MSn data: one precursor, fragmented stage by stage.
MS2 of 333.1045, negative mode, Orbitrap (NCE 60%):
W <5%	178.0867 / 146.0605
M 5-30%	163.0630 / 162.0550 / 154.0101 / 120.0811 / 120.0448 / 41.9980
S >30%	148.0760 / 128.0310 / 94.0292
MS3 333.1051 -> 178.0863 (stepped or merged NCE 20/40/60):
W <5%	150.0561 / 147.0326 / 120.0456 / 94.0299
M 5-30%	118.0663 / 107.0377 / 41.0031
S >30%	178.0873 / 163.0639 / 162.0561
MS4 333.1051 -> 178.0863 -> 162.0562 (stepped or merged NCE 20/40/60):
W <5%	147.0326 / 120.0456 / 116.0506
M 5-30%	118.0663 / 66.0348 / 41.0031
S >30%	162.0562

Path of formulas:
C17H15F2N2O3- -(C7H3F2NO)-> C10H12NO2- -(CH4)-> C9H8NO2-
adduct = [M-H]-
formula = C17H16F2N2O3
smiles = c1(NC(=O)c2c(OC)cc(=O)n3c2CCCC3)cc(F)cc(F)c1
